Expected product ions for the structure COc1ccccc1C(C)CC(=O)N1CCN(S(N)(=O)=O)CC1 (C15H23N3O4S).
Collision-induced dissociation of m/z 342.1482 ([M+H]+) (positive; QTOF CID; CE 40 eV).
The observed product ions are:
tall (above 30% of base peak): [135.0809 [C9H11O+]]
medium (5-30%): [87.0916 [C4H11N2+], 105.0699 [C8H9+]]
short (below 5%): [79.0540 [C6H7+], 103.0540 [C8H7+], 121.0642 [C8H9O+], 149.0380 [C4H9N2O2S+]]
CCS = 178.1
